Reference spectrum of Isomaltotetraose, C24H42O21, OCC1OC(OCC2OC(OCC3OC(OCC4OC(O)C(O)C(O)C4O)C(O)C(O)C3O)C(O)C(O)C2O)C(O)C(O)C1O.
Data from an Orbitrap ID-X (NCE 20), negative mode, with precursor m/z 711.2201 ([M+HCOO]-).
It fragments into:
179.0552:9[C6H11O6-] 341.1069:35[C12H21O11-] 383.1177:16[C14H23O12-] 413.1277:8[C15H25O13-] 443.1388:39[C16H27O14-] 503.1595:39[C18H31O16-] 545.1706:100[C20H33O17-]
